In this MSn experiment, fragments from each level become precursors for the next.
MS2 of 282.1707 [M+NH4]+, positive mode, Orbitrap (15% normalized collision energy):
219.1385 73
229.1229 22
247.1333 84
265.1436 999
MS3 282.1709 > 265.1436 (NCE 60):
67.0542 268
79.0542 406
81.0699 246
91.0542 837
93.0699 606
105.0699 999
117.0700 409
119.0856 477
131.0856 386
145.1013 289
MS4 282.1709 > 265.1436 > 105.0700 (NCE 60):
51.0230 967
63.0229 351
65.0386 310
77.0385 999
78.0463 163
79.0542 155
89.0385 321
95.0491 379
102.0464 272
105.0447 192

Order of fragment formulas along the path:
C15H24NO4+ -(H3N)-> C15H21O4+ -(C7H12O4)-> C8H9+
What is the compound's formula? C15H20O4. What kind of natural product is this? Terpenoids / Sesquiterpenoids / Secogermacrane sesquiterpenoids. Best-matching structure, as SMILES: C=C1C(=O)OCC1CC=C(C)CC1CC(C)C(=O)O1. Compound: (4R)-3-methylidene-4-[(E)-3-methyl-4-(4-methyl-5-oxooxolan-2-yl)but-2-enyl]oxolan-2-one. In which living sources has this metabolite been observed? Anthemis pseudocotula, Anthemis indurata, Anthemis cotula, among others.
